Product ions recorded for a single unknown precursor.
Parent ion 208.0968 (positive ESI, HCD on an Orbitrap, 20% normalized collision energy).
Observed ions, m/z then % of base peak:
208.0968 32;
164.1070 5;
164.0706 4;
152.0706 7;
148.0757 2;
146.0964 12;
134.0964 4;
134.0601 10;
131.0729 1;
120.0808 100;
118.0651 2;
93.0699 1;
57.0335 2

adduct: [M+H]+
neutral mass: 207.0895
precursor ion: C11H14NO3+
fragments: 146.0964 C10H12N+, 134.0601 C8H8NO+, 120.0808 C8H10N+
formula: C11H13NO3
rdbe: 6
class: Toluenes
groups: alcohol; carbamate; benzene ring
smiles: Cc1cccc(N2CC(CO)OC2=O)c1
name: Toloxatone
